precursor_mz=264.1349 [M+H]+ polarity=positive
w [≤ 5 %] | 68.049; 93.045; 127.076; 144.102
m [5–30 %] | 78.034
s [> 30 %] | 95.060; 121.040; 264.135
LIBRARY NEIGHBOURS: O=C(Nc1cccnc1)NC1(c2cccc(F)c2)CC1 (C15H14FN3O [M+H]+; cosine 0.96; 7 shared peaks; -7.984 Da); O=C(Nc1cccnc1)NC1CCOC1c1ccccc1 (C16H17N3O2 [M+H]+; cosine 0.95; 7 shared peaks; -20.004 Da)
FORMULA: C13H17N3O3
RDBE: 7
SMILES: O=C(Nc1cccnc1)NC1CCC(C(=O)O)CC1
INSTRUMENT: Bruker timsTOF Pro 2
COLLISION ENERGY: 20/40/60 eV combined
CCS: 171.1
